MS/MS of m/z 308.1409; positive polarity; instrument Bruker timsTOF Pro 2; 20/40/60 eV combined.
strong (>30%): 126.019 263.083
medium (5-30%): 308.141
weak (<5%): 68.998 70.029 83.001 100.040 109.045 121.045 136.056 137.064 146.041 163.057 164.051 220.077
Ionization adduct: [M+H]+
State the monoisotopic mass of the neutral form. 307.1332
Formulas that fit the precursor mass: C15H18FN3O3 (+1.3 ppm), C10H22ClN7S (-3.2 ppm), C15H21N3O2S (-5.9 ppm); 31 CHNOPSFCl formulas within 10 ppm
Elemental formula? C15H18FN3O3
Major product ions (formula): 263.083 C13H12FN2O3+; 126.019 C5H4NO3+; 83.001 C3HNO2+
Unsaturation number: 8
Output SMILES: COc1cc(C(=O)NCC(c2cccc(F)c2)N(C)C)on1
